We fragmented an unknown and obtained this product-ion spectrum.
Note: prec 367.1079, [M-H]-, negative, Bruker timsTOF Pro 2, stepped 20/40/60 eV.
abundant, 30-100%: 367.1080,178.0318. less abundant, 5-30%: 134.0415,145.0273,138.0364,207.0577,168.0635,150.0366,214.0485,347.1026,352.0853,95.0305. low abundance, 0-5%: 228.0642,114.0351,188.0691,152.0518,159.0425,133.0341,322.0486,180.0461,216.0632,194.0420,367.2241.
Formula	C18H16F4N2O2
Smiles	CN(Cc1ccc(C(F)(F)F)cc1)C(=O)CNC(=O)c1ccc(F)cc1
Name	2-[(4-fluorophenyl)formamido]-N-methyl-N-{[4-(trifluoromethyl)phenyl]methyl}acetamide
